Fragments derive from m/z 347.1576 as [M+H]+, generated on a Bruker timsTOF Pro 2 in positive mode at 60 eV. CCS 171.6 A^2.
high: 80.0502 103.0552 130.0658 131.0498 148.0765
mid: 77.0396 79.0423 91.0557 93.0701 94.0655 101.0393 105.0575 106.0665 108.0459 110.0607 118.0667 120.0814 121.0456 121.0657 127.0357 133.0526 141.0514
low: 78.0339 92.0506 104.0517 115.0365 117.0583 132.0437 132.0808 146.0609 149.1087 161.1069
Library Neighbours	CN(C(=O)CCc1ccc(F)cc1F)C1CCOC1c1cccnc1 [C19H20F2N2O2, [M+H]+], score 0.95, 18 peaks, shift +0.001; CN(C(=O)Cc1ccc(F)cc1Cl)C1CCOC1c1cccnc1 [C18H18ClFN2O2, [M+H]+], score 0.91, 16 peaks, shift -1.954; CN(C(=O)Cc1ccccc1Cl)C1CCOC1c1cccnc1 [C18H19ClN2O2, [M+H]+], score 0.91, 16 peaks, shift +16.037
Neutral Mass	346.1493
Formula	C19H20F2N2O2
Fragments	141.0514 C8H7F2+; 133.0526 C8H7NO+; 127.0357 C7H5F2+
Smiles	C1COC(c2cccnc2)C1N(C)C(=O)CCc1cccc(F)c1F
